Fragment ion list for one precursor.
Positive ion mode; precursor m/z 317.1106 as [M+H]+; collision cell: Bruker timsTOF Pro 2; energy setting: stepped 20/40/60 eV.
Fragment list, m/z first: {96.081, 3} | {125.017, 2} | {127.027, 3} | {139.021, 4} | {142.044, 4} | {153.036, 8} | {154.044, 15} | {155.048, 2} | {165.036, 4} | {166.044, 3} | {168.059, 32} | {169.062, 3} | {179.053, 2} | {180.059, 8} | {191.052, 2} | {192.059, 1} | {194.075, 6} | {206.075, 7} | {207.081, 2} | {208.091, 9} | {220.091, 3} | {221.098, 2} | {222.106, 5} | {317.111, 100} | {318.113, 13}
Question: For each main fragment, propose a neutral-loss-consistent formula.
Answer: 222.106 C11H16N3S+, 208.091 C10H14N3S+, 206.075 C10H12N3S+, 194.075 C9H12N3S+, 180.059 C8H10N3S+, 168.059 C7H10N3S+, 154.044 C6H8N3S+, 142.044 C5H8N3S+
Question: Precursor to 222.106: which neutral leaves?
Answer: CH5NO2S
Question: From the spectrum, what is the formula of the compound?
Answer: C12H20N4O2S2
Question: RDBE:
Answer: 5
Question: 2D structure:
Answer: CSc1cnc(N2CCCC(CNS(C)(=O)=O)C2)nc1
